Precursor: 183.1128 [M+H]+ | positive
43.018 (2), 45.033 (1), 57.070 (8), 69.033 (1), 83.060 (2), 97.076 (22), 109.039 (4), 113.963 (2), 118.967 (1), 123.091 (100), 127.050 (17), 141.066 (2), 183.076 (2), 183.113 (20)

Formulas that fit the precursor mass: C9H14N2O2 (0.0 ppm), C4H15ClN6 (+4.7 ppm)
Predicted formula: C9H14N2O2
Predicted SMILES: Cc1n[nH]c(C)c1C(C)CC(=O)O
Compound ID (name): 3-(3,5-dimethyl-1H-pyrazol-4-yl)butanoic acid
Instrument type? Orbitrap ID-X
Energy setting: NCE 30
